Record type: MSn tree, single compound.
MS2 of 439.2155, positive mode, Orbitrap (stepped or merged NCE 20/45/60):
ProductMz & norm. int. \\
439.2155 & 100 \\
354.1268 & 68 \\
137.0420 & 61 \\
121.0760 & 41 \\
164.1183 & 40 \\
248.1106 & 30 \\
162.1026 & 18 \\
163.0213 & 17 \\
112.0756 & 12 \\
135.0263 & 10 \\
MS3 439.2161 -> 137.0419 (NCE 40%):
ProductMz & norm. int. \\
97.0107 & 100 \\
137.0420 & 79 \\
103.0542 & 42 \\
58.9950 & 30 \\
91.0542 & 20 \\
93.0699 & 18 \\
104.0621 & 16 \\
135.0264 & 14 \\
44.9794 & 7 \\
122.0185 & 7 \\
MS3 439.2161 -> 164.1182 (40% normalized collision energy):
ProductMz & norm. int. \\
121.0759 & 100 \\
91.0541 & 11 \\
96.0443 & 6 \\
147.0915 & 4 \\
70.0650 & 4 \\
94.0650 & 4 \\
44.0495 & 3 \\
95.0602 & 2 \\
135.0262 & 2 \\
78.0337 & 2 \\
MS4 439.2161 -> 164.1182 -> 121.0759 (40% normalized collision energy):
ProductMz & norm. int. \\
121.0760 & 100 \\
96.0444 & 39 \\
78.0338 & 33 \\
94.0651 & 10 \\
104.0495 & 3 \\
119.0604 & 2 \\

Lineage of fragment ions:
C24H31N4O2S+ -(C16H22N4O2)-> C8H9S+
C24H31N4O2S+ -(C15H17NO2S)-> C9H14N3+ -(C2H5N)-> C7H9N2+
1. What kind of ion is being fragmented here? [M+H]+
2. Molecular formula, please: C24H30N4O2S
3. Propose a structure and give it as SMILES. O=C(c1cc2c(s1)CCC(C(=O)N1CCN(c3ccccn3)CC1)C2)N1CCCCC1
4. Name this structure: 1-[2-(PIPERIDINE-1-CARBONYL)-4,5,6,7-TETRAHYDRO-1-BENZOTHIOPHENE-5-CARBONYL]-4-(PYRIDIN-2-YL)PIPERAZINE
